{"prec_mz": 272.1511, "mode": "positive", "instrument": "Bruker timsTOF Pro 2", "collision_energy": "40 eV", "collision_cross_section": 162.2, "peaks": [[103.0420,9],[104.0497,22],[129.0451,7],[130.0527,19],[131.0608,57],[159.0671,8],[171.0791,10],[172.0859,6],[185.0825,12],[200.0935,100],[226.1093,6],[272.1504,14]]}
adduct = [M+H]+
neutral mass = 271.1433
formula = C14H17N5O
smiles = Cc1nnc2c3ccccc3c(NC(C)CCO)nn12
